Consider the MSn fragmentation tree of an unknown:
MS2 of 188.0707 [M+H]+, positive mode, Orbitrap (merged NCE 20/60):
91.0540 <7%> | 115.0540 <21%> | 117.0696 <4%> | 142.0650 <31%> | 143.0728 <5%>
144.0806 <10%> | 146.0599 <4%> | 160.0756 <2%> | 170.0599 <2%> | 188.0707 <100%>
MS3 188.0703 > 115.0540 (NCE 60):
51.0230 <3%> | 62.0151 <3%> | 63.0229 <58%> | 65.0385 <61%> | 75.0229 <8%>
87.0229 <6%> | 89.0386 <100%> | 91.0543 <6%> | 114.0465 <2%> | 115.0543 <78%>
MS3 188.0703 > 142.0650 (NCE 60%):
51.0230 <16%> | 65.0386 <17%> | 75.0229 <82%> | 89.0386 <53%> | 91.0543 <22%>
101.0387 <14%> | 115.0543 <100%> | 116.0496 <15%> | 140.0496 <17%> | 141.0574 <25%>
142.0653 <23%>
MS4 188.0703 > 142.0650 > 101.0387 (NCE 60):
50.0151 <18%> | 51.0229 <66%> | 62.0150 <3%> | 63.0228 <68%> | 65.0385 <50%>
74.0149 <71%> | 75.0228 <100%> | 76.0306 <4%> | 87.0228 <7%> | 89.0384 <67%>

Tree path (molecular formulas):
C11H10NO2+ -(CH2O2)-> C10H8N+ -(C2H3N)-> C8H5+
State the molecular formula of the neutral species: C11H9NO2. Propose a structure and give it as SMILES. Cc1cc2cccc(C(=O)O)c2cn1.
